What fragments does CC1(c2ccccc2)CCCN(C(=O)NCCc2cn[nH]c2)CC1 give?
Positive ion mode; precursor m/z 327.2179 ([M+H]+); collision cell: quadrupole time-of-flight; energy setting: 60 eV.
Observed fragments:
**s over 30%** 91.0549 [C7H7+] 105.0705 [C8H9+] 117.0704 [C9H9+]
**m 5 to 30%** 115.0549 [C9H7+] 131.0860 [C10H11+] 103.0550 [C8H7+] 95.0613 [C5H7N2+] 77.0394 [C6H5+] 79.0552 [C6H7+] 129.0702 [C10H9+] 116.0619 [C9H8+] 145.0995 128.0627 [C10H8+] 130.0778 [C10H10+]
**w up to 5%** 146.0982 [C10H12N+] 143.0865 [C11H11+] 68.0504 [C4H6N+] 174.1290 [C12H16N+] 105.0341 127.0550 [C10H7+]
